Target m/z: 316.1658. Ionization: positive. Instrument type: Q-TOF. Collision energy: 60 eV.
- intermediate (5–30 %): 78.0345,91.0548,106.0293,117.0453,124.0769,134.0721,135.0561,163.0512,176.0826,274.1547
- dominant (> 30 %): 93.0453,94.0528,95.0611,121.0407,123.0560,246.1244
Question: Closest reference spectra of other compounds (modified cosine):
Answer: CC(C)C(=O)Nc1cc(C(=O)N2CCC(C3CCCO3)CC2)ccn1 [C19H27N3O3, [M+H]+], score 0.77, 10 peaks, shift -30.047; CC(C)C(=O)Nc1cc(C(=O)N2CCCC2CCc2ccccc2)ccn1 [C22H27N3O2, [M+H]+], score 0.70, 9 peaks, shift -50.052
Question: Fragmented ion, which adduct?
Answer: [M+H]+
Question: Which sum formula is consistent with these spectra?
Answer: C17H21N3O3
Question: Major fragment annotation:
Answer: 246.1244 C13H16N3O2+; 176.0826 C9H10N3O+; 123.0560 C6H7N2O+; 121.0407 C6H5N2O+; 95.0611 C5H7N2+; 94.0528 C5H6N2+; 93.0453 C5H5N2+; 78.0345 C5H4N+
Question: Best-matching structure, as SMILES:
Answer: CC(=O)Nc1cc(C(=O)N2CC3(CCC3)C3COCC32)ccn1
